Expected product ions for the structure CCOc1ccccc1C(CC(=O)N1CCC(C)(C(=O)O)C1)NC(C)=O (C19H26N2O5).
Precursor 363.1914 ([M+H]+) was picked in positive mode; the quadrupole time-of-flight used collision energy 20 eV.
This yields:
Large (30-100%): 128.071; 156.066; 192.102; 304.155
Medium (5-30%): 130.087; 147.045; 150.092; 175.076; 177.091; 234.113; 262.144; 363.193
CCS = 188.0
